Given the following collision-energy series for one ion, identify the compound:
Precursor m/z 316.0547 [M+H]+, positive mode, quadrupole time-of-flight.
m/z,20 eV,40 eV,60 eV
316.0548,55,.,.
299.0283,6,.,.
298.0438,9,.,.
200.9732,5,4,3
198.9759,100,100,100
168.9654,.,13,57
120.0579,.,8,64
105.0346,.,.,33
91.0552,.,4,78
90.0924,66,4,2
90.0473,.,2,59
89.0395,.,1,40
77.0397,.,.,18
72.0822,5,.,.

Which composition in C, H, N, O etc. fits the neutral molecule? C13H18BrNO3. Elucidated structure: CCC(CO)NC(=O)Cc1cc(OC)ccc1Br. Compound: 2-(2-bromo-5-methoxyphenyl)-N-(1-hydroxybutan-2-yl)acetamide.
